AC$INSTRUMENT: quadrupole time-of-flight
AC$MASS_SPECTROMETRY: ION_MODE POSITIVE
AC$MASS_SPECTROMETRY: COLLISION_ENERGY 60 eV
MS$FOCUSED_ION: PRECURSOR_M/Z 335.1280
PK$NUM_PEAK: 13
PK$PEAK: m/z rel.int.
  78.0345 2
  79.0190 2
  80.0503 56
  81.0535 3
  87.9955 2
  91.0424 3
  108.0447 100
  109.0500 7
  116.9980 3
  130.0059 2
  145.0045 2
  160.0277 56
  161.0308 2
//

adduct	[M+H]+
neutral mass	334.1197
formula	C16H19ClN4O2
groups	aniline nitrogen, pyridine, aryl chloride
smiles	Cn1ncc(NCc2ccc(OC3CCCC3)nc2)c(Cl)c1=O
